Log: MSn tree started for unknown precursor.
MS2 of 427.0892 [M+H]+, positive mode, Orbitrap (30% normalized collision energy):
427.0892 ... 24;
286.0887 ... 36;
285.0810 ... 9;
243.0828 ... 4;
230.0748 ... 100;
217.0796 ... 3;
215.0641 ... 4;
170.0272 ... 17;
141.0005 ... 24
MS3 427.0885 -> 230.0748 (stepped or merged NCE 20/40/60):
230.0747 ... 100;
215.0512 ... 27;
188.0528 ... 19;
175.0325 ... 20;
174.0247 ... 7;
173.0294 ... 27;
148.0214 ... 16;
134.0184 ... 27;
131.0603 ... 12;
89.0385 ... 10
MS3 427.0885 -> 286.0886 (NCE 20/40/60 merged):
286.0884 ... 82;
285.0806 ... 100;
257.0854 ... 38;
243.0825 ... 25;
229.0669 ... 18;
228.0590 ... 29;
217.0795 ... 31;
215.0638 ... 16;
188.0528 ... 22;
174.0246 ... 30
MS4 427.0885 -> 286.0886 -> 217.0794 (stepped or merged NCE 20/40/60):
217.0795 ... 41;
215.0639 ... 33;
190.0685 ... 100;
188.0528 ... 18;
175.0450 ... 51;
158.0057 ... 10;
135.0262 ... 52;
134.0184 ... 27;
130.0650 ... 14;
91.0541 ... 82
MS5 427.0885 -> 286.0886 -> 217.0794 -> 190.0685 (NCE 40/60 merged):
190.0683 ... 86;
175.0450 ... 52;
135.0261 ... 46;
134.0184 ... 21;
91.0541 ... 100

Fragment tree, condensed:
C20H19N4O3S2+ -(C8H7NO3S)-> C12H12N3S+
1. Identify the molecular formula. C20H18N4O3S2
2. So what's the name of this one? N-({3-[3-(2-ETHYL-1,3-THIAZOL-4-YL)PHENYL]-1,2,4-OXADIAZOL-5-YL}METHYL)BENZENESULFONAMIDE
3. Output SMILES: CCc1nc(-c2cccc(-c3noc(CNS(=O)(=O)c4ccccc4)n3)c2)cs1
